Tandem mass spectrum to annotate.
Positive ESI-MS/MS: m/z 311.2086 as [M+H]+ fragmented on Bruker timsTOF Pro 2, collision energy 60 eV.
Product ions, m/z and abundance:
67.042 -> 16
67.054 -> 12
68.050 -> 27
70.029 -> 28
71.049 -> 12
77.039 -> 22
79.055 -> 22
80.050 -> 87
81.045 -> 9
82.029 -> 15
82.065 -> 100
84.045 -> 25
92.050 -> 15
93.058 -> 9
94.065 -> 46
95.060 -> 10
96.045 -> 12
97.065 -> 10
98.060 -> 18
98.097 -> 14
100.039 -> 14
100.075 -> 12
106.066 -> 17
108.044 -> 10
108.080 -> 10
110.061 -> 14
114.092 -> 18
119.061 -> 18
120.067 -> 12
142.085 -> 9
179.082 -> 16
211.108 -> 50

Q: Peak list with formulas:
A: 94.065 C6H8N+; 82.065 C5H8N+; 80.050 C5H6N+; 70.029 C3H4NO+; 68.050 C4H6N+
Q: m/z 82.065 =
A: C5H8N+
Q: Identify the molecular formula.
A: C15H26N4O3
Q: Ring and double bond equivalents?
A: 5
Q: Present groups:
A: amide; methoxy; pyrrolidine
Q: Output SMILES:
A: COCC1CC(OC)CN1C(=O)c1cn(CCC(C)C)nn1
Q: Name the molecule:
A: 4-[(2S,4R)-4-methoxy-2-(methoxymethyl)pyrrolidine-1-carbonyl]-1-(3-methylbutyl)-1H-1,2,3-triazole
